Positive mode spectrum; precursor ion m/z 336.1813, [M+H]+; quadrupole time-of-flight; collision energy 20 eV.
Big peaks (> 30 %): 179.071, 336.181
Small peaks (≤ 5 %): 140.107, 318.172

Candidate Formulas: C18H25NO5 (+2.2 ppm), C8H24ClF2N9O (-6.0 ppm), C11H25F4N5S (-7.9 ppm); 26 CHNOPSFCl formulas within 10 ppm
Formula: C18H25NO5
Fragments: 179.071 C10H11O3+
Smiles: COc1cc(C(=O)N2CCCC(CCC(=O)O)C2)cc(OC)c1C
